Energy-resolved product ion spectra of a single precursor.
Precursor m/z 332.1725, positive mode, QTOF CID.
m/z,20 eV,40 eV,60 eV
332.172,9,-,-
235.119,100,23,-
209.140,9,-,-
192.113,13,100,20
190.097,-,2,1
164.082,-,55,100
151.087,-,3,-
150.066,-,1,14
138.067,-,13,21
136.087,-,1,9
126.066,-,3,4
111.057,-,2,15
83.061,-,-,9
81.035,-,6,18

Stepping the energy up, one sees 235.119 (C11H15N4O2+) lose its lead to 164.082 (C8H10N3O+).
{"adduct": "[M+H]+", "fragments": "235.119 C11H15N4O2+, 192.113 C10H14N3O+, 164.082 C8H10N3O+, 150.066 C7H8N3O+, 138.067 C6H8N3O+, 111.057 C5H7N2O+, 81.035 C5H5O+", "formula": "C16H21N5O3", "smiles": "Cn1ccnc(N2CCCC(NC(=O)NCc3ccoc3)C2)c1=O", "name": "3-[(furan-3-yl)methyl]-1-[1-(4-methyl-3-oxo-3,4-dihydropyrazin-2-yl)piperidin-3-yl]urea"}
